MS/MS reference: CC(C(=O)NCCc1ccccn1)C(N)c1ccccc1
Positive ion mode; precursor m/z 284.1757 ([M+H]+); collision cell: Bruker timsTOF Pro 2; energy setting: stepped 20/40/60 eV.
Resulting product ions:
Big peaks (30-100%) at m/z 106.066 149.072.
Mid-size peaks (5-30%) at m/z 78.035 179.119.
Small peaks (0-5%) at m/z 77.040 79.055 93.058 123.092 284.177.
CCS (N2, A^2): 165.2
